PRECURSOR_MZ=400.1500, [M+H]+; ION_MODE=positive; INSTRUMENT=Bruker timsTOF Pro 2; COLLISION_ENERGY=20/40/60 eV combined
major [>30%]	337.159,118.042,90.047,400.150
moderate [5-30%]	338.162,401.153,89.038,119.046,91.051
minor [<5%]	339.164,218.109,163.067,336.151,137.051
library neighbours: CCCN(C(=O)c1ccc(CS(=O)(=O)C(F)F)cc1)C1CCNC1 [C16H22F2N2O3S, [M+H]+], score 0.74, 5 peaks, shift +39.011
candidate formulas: C21H22FN3O2S (+2.6 ppm), C13H18F5N7O2 (-3.7 ppm), C9H22F4N7O4P (+5.1 ppm), C24H21N3OS (+5.5 ppm), C18H23F6NS (-7.1 ppm); 130 CHNOPSFCl formulas within 10 ppm
formula: C21H22FN3O2S
precursor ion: C21H23FN3O2S+
rdbe: 12
smiles: CS(=O)Cc1cccc(C(=O)N2CCC(c3nc4c(F)cccc4[nH]3)CC2)c1
name: 4-fluoro-2-{1-[3-(methanesulfinylmethyl)benzoyl]piperidin-4-yl}-1H-1,3-benzodiazole
